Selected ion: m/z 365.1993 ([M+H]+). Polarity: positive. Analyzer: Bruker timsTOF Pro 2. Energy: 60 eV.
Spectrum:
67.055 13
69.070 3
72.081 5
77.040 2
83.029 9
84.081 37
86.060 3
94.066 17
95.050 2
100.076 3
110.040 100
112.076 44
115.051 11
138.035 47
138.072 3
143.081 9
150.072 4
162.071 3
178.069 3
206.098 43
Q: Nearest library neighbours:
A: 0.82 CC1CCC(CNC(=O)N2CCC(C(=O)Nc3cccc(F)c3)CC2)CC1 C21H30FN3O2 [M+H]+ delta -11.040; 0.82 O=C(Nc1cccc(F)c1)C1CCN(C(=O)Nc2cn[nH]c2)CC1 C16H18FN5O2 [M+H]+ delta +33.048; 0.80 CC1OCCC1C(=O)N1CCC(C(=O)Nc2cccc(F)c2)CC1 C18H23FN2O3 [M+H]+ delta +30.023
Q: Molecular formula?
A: C18H25FN4O3
Q: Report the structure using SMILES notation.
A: N1(C(=O)NCC(=O)N(C)CC)CCC(C(=O)Nc2ccc(F)cc2)CC1
